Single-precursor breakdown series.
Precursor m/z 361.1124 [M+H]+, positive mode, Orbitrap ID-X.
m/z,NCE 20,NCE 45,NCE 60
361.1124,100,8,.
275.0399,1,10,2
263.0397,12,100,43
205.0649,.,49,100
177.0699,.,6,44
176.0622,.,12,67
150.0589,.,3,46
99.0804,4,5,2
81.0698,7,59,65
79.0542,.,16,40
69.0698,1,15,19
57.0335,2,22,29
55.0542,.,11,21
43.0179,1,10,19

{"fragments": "275.0399 C12H8FN4OS+; 263.0397 C11H8FN4OS+; 81.0698 C6H9+; 79.0542 C6H7+; 69.0698 C5H9+; 57.0335 C3H5O+; 55.0542 C4H7+; 43.0179 C2H3O+", "formula": "C17H17FN4O2S", "smiles": "O=c1c2nnc(SCC3CCCOC3)n2ccn1-c1ccc(F)cc1"}
